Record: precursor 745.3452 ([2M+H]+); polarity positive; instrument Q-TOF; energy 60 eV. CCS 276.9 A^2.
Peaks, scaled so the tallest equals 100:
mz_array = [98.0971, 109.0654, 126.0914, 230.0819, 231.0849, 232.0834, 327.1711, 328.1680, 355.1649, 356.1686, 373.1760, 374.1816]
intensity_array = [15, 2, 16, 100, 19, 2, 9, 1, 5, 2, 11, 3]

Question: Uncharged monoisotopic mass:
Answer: 372.1685
Question: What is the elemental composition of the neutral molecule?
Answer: C20H24N2O5
Question: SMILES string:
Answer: C1CC(C(=O)O)CN(C(=O)c2ccc3c(c2)C(=O)N(CCCC)C3=O)C1C
